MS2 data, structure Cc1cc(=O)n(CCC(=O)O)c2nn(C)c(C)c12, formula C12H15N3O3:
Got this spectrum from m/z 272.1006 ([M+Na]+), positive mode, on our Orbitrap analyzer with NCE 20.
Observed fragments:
176.070:69.2%
194.081:100.0%
200.079:14.4% C9H11N3NaO+
272.100:42.1% C12H15N3NaO3+
